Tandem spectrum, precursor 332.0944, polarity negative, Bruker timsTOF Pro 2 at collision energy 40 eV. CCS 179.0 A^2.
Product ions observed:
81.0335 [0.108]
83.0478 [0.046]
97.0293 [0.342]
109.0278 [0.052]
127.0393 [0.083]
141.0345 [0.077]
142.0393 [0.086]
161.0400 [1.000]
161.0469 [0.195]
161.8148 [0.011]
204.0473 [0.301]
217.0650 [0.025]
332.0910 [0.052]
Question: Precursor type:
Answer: [M-H]-
Question: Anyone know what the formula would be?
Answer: C17H16FNO5
Question: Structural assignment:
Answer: Fc1ccc(-c2ccc(C(=O)NC3(CC(=O)O)CCOC3)o2)cc1
